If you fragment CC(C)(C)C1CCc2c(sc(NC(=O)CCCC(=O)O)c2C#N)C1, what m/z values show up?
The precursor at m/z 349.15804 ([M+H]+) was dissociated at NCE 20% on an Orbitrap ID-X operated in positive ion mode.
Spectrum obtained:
masses = [114.05466,162.03700,218.09976,220.13272,235.12607,303.15253,331.14694,332.13049,349.15668]
heights = [14,21,9,2,73,10,100,5,11]
